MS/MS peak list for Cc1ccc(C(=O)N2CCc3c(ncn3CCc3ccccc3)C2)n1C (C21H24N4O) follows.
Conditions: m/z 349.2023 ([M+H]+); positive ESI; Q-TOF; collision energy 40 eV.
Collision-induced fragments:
[94.0652, 0.03]
[105.0702, 0.32]
[122.0606, 1.00]
[211.1232, 0.02]
[254.1293, 0.06]
Ion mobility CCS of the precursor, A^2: 187.1
